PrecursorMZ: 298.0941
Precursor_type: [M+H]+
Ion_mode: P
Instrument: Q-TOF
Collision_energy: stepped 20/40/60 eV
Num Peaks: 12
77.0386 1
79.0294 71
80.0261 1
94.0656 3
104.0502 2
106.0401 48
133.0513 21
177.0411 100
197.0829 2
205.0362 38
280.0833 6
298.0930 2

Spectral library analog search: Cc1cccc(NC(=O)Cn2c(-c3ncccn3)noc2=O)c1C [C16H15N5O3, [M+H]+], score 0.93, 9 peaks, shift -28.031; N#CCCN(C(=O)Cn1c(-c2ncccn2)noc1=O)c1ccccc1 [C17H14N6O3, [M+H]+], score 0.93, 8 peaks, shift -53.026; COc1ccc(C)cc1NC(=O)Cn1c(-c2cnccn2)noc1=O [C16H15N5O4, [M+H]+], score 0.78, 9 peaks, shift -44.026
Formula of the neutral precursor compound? C14H11N5O3
Major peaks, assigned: 280.0833 C14H10N5O2+, 205.0362 C8H5N4O3+, 177.0411 C7H5N4O2+, 133.0513 C6H5N4+, 79.0294 C4H3N2+
What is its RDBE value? 12
Can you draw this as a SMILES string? O=C(Cn1c(-c2cnccn2)noc1=O)Nc1ccccc1
Identify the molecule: 2-[5-oxo-3-(pyrazin-2-yl)-4,5-dihydro-1,2,4-oxadiazol-4-yl]-N-phenylacetamide
